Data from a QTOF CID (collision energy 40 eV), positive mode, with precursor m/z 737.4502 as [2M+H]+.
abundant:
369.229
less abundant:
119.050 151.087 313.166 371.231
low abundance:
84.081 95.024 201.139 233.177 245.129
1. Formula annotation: C21H28N4O2
2. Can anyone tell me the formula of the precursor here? C42H57N8O4+
3. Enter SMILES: C1CC(NC(=O)c2ccccc2C)CCN1C(=O)c1cnn(C(C)(C)C)c1
4. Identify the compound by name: N-[1-(1-tert-butyl-1H-pyrazole-4-carbonyl)piperidin-4-yl]-2-methylbenzamide
